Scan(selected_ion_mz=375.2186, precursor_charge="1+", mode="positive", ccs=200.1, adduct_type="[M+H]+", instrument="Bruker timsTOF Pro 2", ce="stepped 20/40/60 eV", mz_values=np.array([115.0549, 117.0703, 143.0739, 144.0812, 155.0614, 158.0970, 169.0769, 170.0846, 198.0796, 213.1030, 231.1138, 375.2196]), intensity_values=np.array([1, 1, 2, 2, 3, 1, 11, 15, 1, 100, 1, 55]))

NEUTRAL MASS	374.2107
PRECURSOR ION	C23H27N4O+
FRAGMENTS	213.1030 C13H13N2O+; 170.0846 C11H10N2+; 169.0769 C11H9N2+; 155.0614 C10H7N2+
FORMULA	C23H26N4O
RDBE	13
GROUPS	amide, benzene ring, pyridine, piperidine, pyrazole
SMILES	Cc1cc(C)cc(-n2nc(C(=O)N3CCC(c4ccncc4)CC3)cc2C)c1
